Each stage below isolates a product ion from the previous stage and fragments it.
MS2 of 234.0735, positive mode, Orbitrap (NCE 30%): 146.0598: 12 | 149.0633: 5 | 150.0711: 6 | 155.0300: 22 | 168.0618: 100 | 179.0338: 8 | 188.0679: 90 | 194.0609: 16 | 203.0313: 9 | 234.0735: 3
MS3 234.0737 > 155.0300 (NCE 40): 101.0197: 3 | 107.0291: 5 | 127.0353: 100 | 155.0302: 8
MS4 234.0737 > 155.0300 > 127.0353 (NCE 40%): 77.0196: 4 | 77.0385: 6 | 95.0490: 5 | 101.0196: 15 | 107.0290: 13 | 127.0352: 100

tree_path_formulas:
C10H11F3NO2+ -(C2H6FNO)-> C8H5F2O+ -(CO)-> C7H5F2+
- Precursor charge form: [M+H]+
- What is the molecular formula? C10H10F3NO2
- Assigned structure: CNC(C(=O)O)c1ccccc1C(F)(F)F
